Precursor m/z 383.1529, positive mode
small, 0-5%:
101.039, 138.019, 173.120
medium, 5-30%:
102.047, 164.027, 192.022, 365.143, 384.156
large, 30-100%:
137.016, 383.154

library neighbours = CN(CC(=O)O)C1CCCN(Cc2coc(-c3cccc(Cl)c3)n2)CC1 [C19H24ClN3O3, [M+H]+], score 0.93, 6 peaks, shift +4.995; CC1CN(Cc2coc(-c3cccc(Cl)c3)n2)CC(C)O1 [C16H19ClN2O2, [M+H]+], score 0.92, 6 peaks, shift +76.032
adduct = [M+H]+
formula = C22H23ClN2O2
rdbe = 12
smiles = OCC1(c2ccccc2)CCCN(Cc2coc(-c3cccc(Cl)c3)n2)C1
instrument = Bruker timsTOF Pro 2
collision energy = 20/40/60 eV combined
ccs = 188.1
